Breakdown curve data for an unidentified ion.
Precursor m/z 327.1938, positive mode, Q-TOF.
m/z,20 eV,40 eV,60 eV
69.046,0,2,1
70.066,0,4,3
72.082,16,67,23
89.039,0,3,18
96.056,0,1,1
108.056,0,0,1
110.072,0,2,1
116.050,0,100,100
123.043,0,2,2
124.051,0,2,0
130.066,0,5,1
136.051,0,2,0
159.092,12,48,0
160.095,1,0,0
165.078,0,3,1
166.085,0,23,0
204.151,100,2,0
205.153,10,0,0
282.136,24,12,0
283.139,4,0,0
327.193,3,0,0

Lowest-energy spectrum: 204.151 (C12H18N3+) on top. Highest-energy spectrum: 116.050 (C8H6N+) on top.
Adduct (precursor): [M+H]+
Assign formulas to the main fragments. 282.136 C15H16N5O+; 204.151 C12H18N3+; 166.085 C7H10N4O+; 159.092 C10H11N2+; 116.050 C8H6N+; 89.039 C7H5+; 72.082 C4H10N+
Predicted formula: C17H22N6O
Propose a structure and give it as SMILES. N(C)(C)CCN(Cc1ccc(C#N)cc1)C(=O)Nc1cnn(C)c1
